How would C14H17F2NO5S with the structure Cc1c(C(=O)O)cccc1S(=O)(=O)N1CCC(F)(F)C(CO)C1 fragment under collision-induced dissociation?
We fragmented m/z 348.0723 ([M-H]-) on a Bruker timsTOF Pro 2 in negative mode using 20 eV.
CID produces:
peakList:
- mz: 155.0171
  intensity: 20
- mz: 234.0594
  intensity: 34
- mz: 254.0657
  intensity: 70
- mz: 264.0694
  intensity: 9
- mz: 274.0713
  intensity: 20
- mz: 284.0761
  intensity: 31
- mz: 348.0727
  intensity: 100
Collision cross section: 178.2
